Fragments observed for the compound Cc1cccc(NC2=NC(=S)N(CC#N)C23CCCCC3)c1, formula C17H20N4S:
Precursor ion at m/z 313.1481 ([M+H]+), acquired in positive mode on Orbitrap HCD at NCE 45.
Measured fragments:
107.0725 275 C7H9N+
108.0804 178 C7H10N+
110.0960 209 C7H12N+
167.0634 168 C8H11N2S+
179.0635 846 C9H11N2S+
198.1274 528 C14H16N+
206.0744 999 C10H12N3S+
207.0822 912 C10H13N3S+
215.1542 380 C14H19N2+
227.1541 235 C15H19N2+
254.1649 352 C16H20N3+
313.1483 204 C17H21N4S+
